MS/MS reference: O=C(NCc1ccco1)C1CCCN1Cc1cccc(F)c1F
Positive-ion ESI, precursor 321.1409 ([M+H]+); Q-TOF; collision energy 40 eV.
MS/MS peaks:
m/z: 81.034,127.036,196.094
norm. int.: 5,100,69
label: -,C7H5F2+,C11H12F2N+
CCS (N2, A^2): 169.9
